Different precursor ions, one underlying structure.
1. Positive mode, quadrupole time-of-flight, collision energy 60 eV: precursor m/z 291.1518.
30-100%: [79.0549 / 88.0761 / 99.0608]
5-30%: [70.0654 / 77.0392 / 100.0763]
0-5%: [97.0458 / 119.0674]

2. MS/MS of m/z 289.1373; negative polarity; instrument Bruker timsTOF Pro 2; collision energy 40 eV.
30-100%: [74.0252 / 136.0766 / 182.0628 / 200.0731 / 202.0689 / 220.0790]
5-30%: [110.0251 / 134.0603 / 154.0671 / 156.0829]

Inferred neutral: 290.1445 from 291.1518 as [M+H]+, 290.1446 from 289.1373 as [M-H]-
Q: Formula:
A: C13H20F2N2O3
Q: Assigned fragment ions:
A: from the [M-H]- precursor, 220.0790 C9H12F2NO3-, 202.0689 C9H10F2NO2-, 182.0628 C9H9FNO2-, 136.0766 C8H10NO-, 134.0603 C8H8NO-
Q: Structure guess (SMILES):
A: O=C(NCC(=O)N1CCOCC1)C1CCC(F)(F)CC1
